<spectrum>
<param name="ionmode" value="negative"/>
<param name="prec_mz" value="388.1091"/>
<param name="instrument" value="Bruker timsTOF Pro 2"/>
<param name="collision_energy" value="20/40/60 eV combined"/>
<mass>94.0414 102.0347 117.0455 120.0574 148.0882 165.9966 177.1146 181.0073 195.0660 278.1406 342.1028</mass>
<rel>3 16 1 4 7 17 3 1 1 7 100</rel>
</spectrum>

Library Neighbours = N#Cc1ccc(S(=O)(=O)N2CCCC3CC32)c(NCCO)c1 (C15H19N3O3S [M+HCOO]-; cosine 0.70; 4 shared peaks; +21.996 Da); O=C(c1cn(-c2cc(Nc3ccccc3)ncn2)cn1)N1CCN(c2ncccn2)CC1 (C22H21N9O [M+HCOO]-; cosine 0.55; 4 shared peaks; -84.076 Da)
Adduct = [M+HCOO]-
Formula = C16H17N5O2S
Fragments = 342.1028 C16H16N5O2S-, 165.9966 C7H4NO2S-, 102.0347 C7H4N-
Smiles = N#Cc1ccccc1S(=O)(=O)N1CCC(Nc2cccnn2)CC1
